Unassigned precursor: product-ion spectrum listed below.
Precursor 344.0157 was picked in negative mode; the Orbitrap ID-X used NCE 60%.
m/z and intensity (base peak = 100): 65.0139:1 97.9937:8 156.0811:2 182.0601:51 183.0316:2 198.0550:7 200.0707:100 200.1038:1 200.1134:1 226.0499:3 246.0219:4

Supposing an [M-H]- ion, M works out to 344.0157 + 1.0073 = 345.0230 Da.
5 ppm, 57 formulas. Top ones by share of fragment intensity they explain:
C9H14Cl2FN5O2S +0.1 ppm, 99%
C10H18Cl2N3O2PS -1.3 ppm, 99%
C15H11N3O3S2 -3.5 ppm, 99%
Rather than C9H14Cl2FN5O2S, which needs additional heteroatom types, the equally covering C15H11N3O3S2 is selected (-3.5 ppm, RDBE 12).
Fragment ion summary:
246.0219 C12H8NO3S-, loss of C3H2N2S
182.0601 C12H8NO-, loss of C3H2N2O2S2
97.9937 C3H2N2S-, loss of C12H8NO3S
Proposed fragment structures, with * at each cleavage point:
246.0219 *S(=O)(=O)c1ccc2c3c(cccc13)C(=O)N2C
182.0601 *c1ccc2c3c(cccc13)C(=O)N2C
97.9937 *Nc1nccs1
Annotation: CN1C(=O)c2cccc3c(S(=O)(=O)Nc4nccs4)ccc1c23, C15H11N3O3S2
